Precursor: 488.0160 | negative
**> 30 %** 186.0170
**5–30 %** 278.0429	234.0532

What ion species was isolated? [M+Cl]-. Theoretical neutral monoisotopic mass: 453.0469. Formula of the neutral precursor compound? C18H13F6NO4S. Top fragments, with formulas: 278.0429 C14H7F3NO2-; 234.0532 C13H7F3N-; 186.0170 C8H3F3NO-. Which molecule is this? BAY 59-3074. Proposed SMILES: N#Cc1c(Oc2cccc(OS(=O)(=O)CCCC(F)(F)F)c2)cccc1C(F)(F)F. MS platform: Orbitrap ID-X. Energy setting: NCE 60.
